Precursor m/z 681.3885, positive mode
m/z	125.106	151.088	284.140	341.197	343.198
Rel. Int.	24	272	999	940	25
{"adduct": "[2M+H]+", "neutral_mass": "340.1899", "formula": "C19H24N4O2", "precursor_ion": "C38H49N8O4+", "fragments": "341.197 C19H25N4O2+, 284.140 C16H18N3O2+, 151.088 C8H11N2O+", "rdbe": "10", "groups": "amide, benzene ring, pyrazole", "smiles": "Cc1n[nH]c(C(C)C)c1C(=O)NCc1ccc(C(=O)NC2CC2)cc1", "name": "N-{[4-(cyclopropylcarbamoyl)phenyl]methyl}-3-methyl-5-(propan-2-yl)-1H-pyrazole-4-carboxamide", "instrument": "Bruker timsTOF Pro 2", "collision_energy": "20/40/60 eV combined", "ccs": "263.9"}
